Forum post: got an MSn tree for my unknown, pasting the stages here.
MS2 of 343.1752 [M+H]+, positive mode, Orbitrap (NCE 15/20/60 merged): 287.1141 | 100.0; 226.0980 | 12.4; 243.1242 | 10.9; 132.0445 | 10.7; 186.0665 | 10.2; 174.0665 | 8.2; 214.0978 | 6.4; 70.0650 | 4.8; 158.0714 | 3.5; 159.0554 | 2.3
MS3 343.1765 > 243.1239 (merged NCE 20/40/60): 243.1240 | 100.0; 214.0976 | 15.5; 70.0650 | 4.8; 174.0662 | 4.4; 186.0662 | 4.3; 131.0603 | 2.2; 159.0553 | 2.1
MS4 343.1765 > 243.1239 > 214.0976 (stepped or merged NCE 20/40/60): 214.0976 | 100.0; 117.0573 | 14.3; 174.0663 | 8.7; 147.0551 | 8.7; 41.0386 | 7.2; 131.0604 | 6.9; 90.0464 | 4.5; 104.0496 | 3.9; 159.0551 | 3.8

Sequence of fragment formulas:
C18H23N4O3+ -(C5H8O2)-> C13H15N4O+ -(CH3N)-> C12H12N3O+
Formula	C18H22N4O3
Smiles	CC(C)(C)OC(=O)N1CC(Cn2nc(-c3cccnc3)ccc2=O)C1
